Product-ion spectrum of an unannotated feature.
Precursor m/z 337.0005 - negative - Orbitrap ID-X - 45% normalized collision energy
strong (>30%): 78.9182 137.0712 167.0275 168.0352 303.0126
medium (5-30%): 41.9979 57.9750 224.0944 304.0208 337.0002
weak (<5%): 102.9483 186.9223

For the [M-H]- case the neutral comes to 337.0005 + 1.0073 = 338.0078 Da.
Elemental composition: C14H15BrN2OS, -3.2 ppm, RDBE 8.
So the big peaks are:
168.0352 C7H8N2OS-, loss of C7H6Br
167.0275 C7H7N2OS-, loss of C7H7Br
137.0712 C7H9N2O-, loss of C7H5BrS
78.9182 Br-, loss of C14H14N2OS; bromide
41.9979 CNO-, loss of C13H14BrNS; cyanate
Q: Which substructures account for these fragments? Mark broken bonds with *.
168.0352 *Sc1nc(=O)c(CC)c(C)[nH]1
167.0275 *Sc1nc(=O)c(CC)c(C)[nH]1
137.0712 *c1nc(=O)c(CC)c(C)[nH]1
Compound: CCc1c(C)[nH]c(SCc2ccc(Br)cc2)nc1=O; Formula: C14H15BrN2OS
